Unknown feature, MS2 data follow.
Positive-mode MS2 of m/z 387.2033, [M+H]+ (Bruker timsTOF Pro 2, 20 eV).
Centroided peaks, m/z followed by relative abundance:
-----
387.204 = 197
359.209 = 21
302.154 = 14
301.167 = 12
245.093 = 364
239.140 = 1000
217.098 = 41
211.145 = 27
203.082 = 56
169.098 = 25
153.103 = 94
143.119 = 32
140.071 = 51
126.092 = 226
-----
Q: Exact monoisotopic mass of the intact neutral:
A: 386.1954
Q: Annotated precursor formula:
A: C20H27N4O4+
Q: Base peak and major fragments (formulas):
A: 245.093 C13H13N2O3+; 217.098 C12H13N2O2+; 203.082 C11H11N2O2+; 153.103 C8H13N2O+; 143.119 C7H15N2O+; 140.071 C7H10NO2+; 126.092 C7H12NO+
Q: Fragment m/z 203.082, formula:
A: C11H11N2O2+
Q: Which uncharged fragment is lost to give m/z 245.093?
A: C7H14N2O
Q: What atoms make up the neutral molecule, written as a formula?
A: C20H26N4O4
Q: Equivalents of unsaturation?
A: 10
Q: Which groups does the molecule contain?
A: amide, lactam, methoxy, benzene ring, piperazine
Q: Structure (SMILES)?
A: COc1ccc(-c2noc(CCCC(=O)N3CCN(C)C(=O)C3(C)C)n2)cc1
